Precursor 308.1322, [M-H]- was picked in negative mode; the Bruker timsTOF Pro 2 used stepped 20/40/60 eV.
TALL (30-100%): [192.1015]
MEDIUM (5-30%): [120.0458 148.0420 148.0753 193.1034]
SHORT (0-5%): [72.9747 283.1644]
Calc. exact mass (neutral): 309.1399. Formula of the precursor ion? C16H22NO3S-. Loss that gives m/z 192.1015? C5H8OS. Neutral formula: C16H23NO3S. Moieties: amide, benzene ring. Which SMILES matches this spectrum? CCOc1cccc(CNC(=O)CS(=O)C2CCCC2)c1.
